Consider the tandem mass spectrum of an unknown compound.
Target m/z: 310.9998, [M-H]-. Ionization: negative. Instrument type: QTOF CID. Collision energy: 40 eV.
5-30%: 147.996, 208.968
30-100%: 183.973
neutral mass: 312.0068
formula: C13H10Cl2N2O3
rdbe: 9
groups: carboxylic acid, amide, benzene ring, indole, aryl chloride
smiles: O=C(NC1(C(=O)O)CC1)c1[nH]c2ccc(Cl)cc2c1Cl
